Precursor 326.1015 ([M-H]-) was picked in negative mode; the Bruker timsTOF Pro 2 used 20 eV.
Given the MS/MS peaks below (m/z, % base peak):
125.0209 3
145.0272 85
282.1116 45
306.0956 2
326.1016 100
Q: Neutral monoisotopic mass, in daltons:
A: 327.1082
Q: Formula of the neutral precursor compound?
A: C16H16F3NO3
Q: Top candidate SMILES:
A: C1CCC2N(C(=O)c3ccc(C(F)F)cc3F)CCC12C(=O)O
